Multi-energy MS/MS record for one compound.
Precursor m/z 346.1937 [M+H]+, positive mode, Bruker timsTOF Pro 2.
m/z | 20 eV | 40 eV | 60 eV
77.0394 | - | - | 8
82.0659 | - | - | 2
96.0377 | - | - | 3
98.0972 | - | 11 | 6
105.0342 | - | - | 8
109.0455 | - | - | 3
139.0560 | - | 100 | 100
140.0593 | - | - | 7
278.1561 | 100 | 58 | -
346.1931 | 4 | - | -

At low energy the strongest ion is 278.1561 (C16H21FNO2+), but at high energy 139.0560 (C8H8FO+) outgrows it.
{"fragments": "278.1561 C16H21FNO2+; 139.0560 C8H8FO+; 98.0972 C6H12N+", "formula": "C19H24FN3O2", "smiles": "COc1ccc(CCC(=O)N2CCCCC2Cn2cccn2)cc1F", "name": "3-(3-fluoro-4-methoxyphenyl)-1-{2-[(1H-pyrazol-1-yl)methyl]piperidin-1-yl}propan-1-one"}
